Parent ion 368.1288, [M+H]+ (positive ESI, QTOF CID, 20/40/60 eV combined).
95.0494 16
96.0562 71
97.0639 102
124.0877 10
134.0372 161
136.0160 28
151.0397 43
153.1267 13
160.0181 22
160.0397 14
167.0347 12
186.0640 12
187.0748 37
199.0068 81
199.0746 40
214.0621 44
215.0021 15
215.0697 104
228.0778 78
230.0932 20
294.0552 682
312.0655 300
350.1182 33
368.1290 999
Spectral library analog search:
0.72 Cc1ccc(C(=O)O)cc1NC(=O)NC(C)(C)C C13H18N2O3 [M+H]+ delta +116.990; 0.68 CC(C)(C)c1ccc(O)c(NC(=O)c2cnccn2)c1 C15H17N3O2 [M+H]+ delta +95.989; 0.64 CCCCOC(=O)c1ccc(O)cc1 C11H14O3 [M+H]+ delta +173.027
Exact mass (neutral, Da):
367.1202
Suggest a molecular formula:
C16H21N3O5S
Groups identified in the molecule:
carboxylic acid, methoxy, sulfonamide, benzene ring, pyrazole
Exam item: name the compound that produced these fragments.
5-{[1-(butan-2-yl)-5-methyl-1H-pyrazol-3-yl]sulfamoyl}-2-methoxybenzoic acid
Write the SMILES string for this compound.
CCC(C)n1nc(NS(=O)(=O)c2ccc(OC)c(C(=O)O)c2)cc1C
